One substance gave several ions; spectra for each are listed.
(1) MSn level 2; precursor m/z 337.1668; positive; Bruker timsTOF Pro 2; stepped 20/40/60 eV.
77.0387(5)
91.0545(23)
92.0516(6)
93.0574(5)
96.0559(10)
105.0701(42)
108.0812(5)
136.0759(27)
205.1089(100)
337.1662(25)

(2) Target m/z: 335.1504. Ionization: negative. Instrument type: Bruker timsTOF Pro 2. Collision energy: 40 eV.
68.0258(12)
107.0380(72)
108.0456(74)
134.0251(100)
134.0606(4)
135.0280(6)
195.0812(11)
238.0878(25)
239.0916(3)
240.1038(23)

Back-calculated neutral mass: 336.1595 from 337.1668 as [M+H]+, 336.1577 from 335.1504 as [M-H]-.
What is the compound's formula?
C19H20N4O2
Which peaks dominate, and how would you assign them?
from the [M-H]- precursor, 240.1038 C15H14NO2-, 238.0878 C15H12NO2-, 134.0251 C7H4NO2-, 108.0456 C6H6NO-, 68.0258 C2H2N3-
Give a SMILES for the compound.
c1ncn(CCOc2cccc(NC(=O)CCc3ccccc3)c2)n1
